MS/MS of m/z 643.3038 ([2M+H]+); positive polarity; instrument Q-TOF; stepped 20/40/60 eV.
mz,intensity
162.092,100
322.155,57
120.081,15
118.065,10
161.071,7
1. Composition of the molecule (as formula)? C19H19N3O2
2. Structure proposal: CC(=O)Nc1cccc(C(C)NC(=O)c2cc3ccccc3[nH]2)c1
